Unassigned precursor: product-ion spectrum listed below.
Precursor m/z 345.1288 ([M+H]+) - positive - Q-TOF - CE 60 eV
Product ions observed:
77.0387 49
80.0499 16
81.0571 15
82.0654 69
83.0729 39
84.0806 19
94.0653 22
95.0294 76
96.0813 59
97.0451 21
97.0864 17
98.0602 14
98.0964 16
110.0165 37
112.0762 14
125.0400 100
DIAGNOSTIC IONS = 84.0806 = tetrahydropyridinium (piperidine type), 77.0387 = phenyl
FORMULA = C15H21FN2O4S
RDBE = 6
SMILES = COc1cc(S(=O)(=O)N2CCOC3CCN(C)CC32)ccc1F
